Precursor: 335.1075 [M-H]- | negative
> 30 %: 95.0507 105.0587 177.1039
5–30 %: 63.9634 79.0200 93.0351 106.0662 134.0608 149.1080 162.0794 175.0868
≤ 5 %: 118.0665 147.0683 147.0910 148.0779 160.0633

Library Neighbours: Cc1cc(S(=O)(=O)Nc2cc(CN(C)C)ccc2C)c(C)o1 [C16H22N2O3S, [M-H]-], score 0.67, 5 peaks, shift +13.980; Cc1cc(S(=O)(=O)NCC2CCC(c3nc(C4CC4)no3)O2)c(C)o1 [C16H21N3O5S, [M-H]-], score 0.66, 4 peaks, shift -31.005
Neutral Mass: 336.1144
Formula: C16H20N2O4S
Fragments: 177.1039 C10H13N2O-; 175.0868 C10H11N2O-; 134.0608 C8H8NO-; 106.0662 C7H8N-; 105.0587 C7H7N-; 95.0507 C6H7O-; 93.0351 C6H5O-; 79.0200 C5H3O-
Groups: amide; aniline nitrogen; sulfonamide; benzene ring; furan
Smiles: Cc1cc(S(=O)(=O)Nc2cc(C(=O)N(C)C)ccc2C)c(C)o1
Instrument: Bruker timsTOF Pro 2
Collision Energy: 60 eV
Ccs: 178.7
